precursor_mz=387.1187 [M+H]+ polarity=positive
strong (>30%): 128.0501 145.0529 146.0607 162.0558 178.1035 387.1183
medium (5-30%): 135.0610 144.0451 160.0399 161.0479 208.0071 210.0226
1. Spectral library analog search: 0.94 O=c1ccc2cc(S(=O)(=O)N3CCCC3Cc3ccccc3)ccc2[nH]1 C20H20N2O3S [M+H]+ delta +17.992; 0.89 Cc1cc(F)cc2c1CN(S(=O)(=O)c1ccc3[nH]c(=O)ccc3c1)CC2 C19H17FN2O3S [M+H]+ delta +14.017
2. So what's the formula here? C20H19FN2O3S
3. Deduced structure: O=c1ccc2cc(S(=O)(=O)N3CCCC3Cc3ccc(F)cc3)ccc2[nH]1
4. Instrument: Bruker timsTOF Pro 2
5. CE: 40 eV
6. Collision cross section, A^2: 183.0
